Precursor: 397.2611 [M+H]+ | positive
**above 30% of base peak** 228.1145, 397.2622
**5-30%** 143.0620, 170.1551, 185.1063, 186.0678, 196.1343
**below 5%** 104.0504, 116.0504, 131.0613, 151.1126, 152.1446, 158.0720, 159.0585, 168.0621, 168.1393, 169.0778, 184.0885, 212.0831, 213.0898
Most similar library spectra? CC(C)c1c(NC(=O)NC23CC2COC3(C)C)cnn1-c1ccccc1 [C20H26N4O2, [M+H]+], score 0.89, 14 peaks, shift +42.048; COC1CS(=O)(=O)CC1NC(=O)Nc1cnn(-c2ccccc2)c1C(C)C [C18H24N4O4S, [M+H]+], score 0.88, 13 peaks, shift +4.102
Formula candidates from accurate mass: C23H32N4O2 (+3.3 ppm), C20H36ClF3N2 (+4.8 ppm), C18H30F2N8 (-5.9 ppm), C16H37FN6S2 (+8.3 ppm), C16H37N4O5P (+9.3 ppm); 43 CHNOPSFCl formulas within 10 ppm
Neutral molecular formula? C23H32N4O2
Functional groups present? urea; benzene ring; piperidine; pyrazole
What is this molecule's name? 3-(oxan-2-yl)-N-[1-phenyl-5-(propan-2-yl)-1H-pyrazol-4-yl]piperidine-1-carboxamide
Suggested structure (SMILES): CC(C)c1c(NC(=O)N2CCCC(C3CCCCO3)C2)cnn1-c1ccccc1
Instrument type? Bruker timsTOF Pro 2
Energy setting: 20/40/60 eV combined
CCS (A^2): 202.5
